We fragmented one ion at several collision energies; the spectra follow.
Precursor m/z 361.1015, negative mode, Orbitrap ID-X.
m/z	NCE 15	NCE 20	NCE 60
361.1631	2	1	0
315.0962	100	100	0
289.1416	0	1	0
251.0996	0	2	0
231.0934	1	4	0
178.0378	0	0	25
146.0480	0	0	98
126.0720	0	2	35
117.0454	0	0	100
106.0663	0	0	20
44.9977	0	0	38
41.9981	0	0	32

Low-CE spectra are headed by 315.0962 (C14H14F3N2O3-); high-CE spectra are headed by 117.0454 (C7H5N2-).
In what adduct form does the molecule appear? [M+HCOO]-. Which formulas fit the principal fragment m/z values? 315.0962 C14H14F3N2O3-; 178.0378 C8H6N2O3-; 146.0480 C8H6N2O-; 126.0720 C7H9FN-; 117.0454 C7H5N2-; 106.0663 C7H8N-; 44.9977 CHO2-; 41.9981 CNO-. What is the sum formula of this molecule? C14H15F3N2O3. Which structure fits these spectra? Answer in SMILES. CC1(C)C(C(F)(F)F)CCN1C(=O)c1ccnc(C(=O)O)c1.
